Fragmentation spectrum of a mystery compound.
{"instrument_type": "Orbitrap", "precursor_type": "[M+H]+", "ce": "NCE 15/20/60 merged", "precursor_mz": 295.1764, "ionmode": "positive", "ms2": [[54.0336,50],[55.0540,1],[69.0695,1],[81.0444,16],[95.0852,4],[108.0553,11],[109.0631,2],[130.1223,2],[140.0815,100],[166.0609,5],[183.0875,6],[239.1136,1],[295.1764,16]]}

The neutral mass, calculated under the [M+H]+ assumption, is 295.1764 - 1.0073 = 294.1691 Da.
5 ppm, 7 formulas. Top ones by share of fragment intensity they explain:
C14H22N4O3 -0.2 ppm, 100%
C12H24F2N4S +0.5 ppm, 38%
C8H23N8O2P +3.3 ppm, 89%
Formula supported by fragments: C14H22N4O3, -0.2 ppm, RDBE 6.
Fragment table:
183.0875 C7H11N4O2+, loss of C7H12O
140.0815 C6H10N3O+, loss of C8H13NO2
108.0553 C5H6N3+, loss of C9H17NO3
81.0444 C4H5N2+, loss of C10H18N2O3
54.0336 C3H4N+, loss of C11H19N3O3
Each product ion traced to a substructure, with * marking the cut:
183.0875 *NC(=O)Nc1cc(COC)ncn1
140.0815 *Nc1cc(COC)ncn1
108.0553 *Cc1cc(N*)ncn1
81.0444 *c1cc(*)ncn1
Confirmed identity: 1-(2,2-dimethyloxan-4-yl)-3-[6-(methoxymethyl)pyrimidin-4-yl]urea, C14H22N4O3, COCc1cc(NC(=O)NC2CCOC(C)(C)C2)ncn1
